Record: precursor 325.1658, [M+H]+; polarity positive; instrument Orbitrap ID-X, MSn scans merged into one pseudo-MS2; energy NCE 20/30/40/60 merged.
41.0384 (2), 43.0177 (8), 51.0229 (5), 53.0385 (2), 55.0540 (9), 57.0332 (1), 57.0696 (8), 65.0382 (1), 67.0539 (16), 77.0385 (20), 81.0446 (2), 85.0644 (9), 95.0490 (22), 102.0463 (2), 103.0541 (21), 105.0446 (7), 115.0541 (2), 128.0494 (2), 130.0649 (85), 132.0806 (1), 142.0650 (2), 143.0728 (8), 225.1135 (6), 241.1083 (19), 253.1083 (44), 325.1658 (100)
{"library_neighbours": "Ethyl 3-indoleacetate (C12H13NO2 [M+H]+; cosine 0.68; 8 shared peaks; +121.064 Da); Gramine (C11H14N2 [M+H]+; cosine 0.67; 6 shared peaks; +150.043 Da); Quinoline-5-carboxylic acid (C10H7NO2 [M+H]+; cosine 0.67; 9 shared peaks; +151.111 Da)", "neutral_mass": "324.1586", "formula": "C18H20N4O2", "diagnostic_ions": "77.0385 = phenyl, 57.0696 = butyl cation", "rdbe": "11", "groups": "amide; benzene ring; indole; pyrazole", "smiles": "O=C(Cn1ccc2ccccc21)Nc1cnn(C2CCOCC2)c1"}
